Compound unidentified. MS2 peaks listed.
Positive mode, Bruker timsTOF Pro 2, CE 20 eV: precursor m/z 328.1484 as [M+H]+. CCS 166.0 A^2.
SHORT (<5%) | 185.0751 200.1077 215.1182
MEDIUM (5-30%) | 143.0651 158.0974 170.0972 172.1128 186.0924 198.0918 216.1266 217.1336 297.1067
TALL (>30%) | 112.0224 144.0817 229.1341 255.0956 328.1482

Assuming [M+H]+, what neutral mass results? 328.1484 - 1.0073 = 327.1411 Da.
10 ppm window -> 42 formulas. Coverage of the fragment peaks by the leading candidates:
C18H21N3OS +1.8 ppm, 100%
C8H19F2N9OS +3.0 ppm, 100%
C11H18FN9S +6.5 ppm, 100%
C9H20F2N7O2P +8.3 ppm, 87%
C11H26N3O4PS +9.0 ppm, 87%
Spectrum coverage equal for C18H21N3OS and C11H18FN9S. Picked C18H21N3OS, +1.8 ppm, RDBE 10.
Fragment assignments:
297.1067 C17H17N2OS+, loss of methylamine (CH5N)
229.1341 C14H17N2O+, loss of C4H5NS
217.1336 C13H17N2O+, loss of C5H5NS
216.1266 C13H16N2O+, loss of C5H6NS
186.0924 C12H12NO+, loss of C6H10N2S
158.0974 C11H12N+, loss of C7H10N2OS
144.0817 C10H10N+, loss of C8H12N2OS
143.0651 C6H11N2S+, loss of C12H11NO
112.0224 C5H6NS+, loss of C13H16N2O
Proposed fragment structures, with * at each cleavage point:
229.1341 *CN(C)C(=O)CCc1c[nH]c2c(C)cccc12
217.1336 *N(C)C(=O)CCc1c[nH]c2c(C)cccc12
216.1266 *N(C)C(=O)CCc1c[nH]c2c(C)cccc12
186.0924 *C(=O)CCc1c[nH]c2c(C)cccc12
Compound: N-methyl-N-[(4-methyl-1,3-thiazol-5-yl)methyl]-3-(7-methyl-1H-indol-3-yl)propanamide. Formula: C18H21N3OS. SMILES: Cc1ncsc1CN(C)C(=O)CCc1c[nH]c2c(C)cccc12.
